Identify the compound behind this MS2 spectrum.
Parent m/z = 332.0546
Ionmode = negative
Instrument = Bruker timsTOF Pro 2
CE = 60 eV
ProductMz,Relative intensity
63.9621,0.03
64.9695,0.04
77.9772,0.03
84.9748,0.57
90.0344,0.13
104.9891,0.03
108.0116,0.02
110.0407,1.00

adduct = [M-H]-
formula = C12H16FN3O3S2
groups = amide; sulfonamide; thioether; benzene ring; aryl fluoride
smiles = CN(C)S(=O)(=O)N1CSCC1C(=O)Nc1cccc(F)c1
